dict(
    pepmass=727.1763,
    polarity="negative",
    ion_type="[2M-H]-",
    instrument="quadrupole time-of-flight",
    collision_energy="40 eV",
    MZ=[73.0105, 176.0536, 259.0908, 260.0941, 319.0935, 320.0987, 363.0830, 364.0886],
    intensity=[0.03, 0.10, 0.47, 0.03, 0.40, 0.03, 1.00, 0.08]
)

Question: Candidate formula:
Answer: C17H20N2O3S2
Question: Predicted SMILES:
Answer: Cc1cc(C)c2c(C)c(C(=O)N3CCSCC3CC(=O)O)sc2n1
